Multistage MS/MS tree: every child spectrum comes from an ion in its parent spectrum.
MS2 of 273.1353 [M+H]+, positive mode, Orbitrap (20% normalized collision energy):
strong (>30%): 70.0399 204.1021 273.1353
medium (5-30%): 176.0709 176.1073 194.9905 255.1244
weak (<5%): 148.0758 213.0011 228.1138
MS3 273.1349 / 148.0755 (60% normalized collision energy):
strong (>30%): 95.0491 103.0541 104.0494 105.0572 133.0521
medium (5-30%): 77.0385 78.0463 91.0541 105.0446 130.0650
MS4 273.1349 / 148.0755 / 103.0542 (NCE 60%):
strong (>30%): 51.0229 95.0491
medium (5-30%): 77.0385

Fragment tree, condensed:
C14H17N4O2+, minus C5H7N3O gives C9H10NO+, minus CH3NO gives C8H7+
Question: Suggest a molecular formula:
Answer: C14H16N4O2
Question: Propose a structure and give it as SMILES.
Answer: CC(C(=O)N1CCCc2cccc(O)c21)n1cncn1
Question: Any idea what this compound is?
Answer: 1-(8-hydroxy-1,2,3,4-tetrahydroquinolin-1-yl)-2-(1H-1,2,4-triazol-1-yl)propan-1-one
